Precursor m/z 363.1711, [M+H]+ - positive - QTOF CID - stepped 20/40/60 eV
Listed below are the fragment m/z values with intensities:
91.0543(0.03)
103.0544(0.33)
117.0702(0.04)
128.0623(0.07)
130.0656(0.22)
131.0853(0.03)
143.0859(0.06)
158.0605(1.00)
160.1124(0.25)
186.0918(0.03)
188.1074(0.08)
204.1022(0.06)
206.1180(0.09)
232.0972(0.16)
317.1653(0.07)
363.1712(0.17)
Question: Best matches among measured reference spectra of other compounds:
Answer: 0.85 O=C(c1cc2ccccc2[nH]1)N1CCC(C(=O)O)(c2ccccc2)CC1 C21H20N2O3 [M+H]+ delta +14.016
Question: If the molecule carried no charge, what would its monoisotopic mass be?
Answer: 362.1630
Question: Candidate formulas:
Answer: C22H22N2O3 (+2.2 ppm), C19H29ClF2S (-2.3 ppm), C17H23ClN6O (+4.5 ppm), C9H27ClN8O3S (+6.3 ppm), C12H23ClF4N6 (+8.1 ppm); 75 CHNOPSFCl formulas within 10 ppm
Question: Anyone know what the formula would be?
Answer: C22H22N2O3
Question: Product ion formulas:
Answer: 317.1653 C21H21N2O+, 232.0972 C13H14NO3+, 206.1180 C12H16NO2+, 188.1074 C12H14NO+, 160.1124 C11H14N+, 158.0605 C10H8NO+, 130.0656 C9H8N+, 103.0544 C8H7+
Question: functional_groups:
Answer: carboxylic acid, amide, benzene ring, indole, piperidine
Question: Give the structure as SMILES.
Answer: Cc1ccc2cc(C(=O)N3CCC(C(=O)O)(c4ccccc4)CC3)[nH]c2c1
